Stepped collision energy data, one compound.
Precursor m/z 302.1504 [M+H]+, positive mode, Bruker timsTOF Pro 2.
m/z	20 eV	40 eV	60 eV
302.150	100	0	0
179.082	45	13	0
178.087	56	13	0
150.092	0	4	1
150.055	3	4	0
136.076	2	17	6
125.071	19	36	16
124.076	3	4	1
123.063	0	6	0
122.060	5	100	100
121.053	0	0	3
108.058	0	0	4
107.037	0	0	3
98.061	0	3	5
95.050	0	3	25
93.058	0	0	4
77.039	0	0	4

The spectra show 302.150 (C16H20N3O3+) as the strongest signal at low energy, with 122.060 (C7H8NO+) taking its place at high energy.
Q: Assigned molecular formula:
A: C16H19N3O3
Q: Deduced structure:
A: COc1ccc(NC(=O)CCn2cnc(C)c(C)c2=O)cc1
